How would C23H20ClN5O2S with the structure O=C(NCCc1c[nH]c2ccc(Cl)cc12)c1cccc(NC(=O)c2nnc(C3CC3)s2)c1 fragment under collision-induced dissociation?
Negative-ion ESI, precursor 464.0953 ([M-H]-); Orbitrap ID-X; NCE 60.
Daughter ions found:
below 5% at m/z 164.026, 338.069.
5-30% at m/z 41.998 [CNO-].
above 30% of base peak at m/z 57.975, 161.035.
